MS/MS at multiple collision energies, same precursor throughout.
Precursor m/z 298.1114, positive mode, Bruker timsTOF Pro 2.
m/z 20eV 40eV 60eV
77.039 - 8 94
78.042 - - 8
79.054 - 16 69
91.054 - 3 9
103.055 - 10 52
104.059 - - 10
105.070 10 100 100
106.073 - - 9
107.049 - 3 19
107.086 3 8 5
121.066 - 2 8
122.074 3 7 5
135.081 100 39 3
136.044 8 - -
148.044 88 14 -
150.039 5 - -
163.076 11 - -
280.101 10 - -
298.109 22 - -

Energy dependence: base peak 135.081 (C9H11O+) at low CE -> 105.070 (C8H9+) at high CE.
- What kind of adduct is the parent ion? [M+H]+
- Give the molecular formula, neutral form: C14H19NO4S
- Structure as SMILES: C(=O)(COc1ccc(C)cc1C)NC1CCS(=O)(=O)C1
